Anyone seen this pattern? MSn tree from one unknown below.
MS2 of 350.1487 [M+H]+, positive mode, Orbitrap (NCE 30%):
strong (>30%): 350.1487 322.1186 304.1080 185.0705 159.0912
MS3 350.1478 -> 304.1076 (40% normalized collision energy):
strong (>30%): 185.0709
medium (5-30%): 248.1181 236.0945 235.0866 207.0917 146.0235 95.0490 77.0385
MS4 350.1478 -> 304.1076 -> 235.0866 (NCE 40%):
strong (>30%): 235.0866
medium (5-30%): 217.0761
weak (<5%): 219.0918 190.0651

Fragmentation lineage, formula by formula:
C20H20N3O3+ -(C2H6O)-> C18H14N3O2+
1. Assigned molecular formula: C20H19N3O3
2. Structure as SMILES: CCOC(=O)c1cccc(NC(=O)c2cc(C)nn2-c2ccccc2)c1
3. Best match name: ETHYL 3-(3-METHYL-1-PHENYL-1H-PYRAZOLE-5-AMIDO)BENZOATE
